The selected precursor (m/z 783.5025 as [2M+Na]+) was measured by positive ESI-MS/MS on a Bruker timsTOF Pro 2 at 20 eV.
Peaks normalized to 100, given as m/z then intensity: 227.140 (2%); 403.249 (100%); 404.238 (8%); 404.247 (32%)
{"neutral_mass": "380.2576", "precursor_ion": "C46H64N8NaO2+", "formula": "C23H32N4O", "groups": "urea; benzene ring; pyrrolidine; imidazole", "smiles": "c1ccccc1C(CC)C1CCCN1C(=O)NCCc1cn2c(n1)CCCC2"}
